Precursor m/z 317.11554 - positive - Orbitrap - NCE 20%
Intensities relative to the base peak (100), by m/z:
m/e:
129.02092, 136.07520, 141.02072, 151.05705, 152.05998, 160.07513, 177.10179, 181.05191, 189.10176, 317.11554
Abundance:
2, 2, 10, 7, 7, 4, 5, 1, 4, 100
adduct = [M+H]+
formula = C16H17ClN4O
smiles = O=c1cc2c(nn1CC1CN(c3ccncc3Cl)C1)CCC2
